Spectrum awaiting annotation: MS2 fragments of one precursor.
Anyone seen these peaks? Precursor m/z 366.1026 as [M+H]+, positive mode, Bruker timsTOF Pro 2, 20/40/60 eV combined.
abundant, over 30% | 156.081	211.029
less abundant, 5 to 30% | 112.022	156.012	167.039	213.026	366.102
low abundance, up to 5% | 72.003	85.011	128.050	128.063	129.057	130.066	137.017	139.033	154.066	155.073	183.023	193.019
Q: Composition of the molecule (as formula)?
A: C18H15N5O2S
Q: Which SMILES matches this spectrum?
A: Cc1nc(-c2nnc[nH]2)sc1C(=O)OC(C)c1cnc2ccccc2c1
Q: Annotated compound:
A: 1-(quinolin-3-yl)ethyl 4-methyl-2-(4H-1,2,4-triazol-3-yl)-1,3-thiazole-5-carboxylate
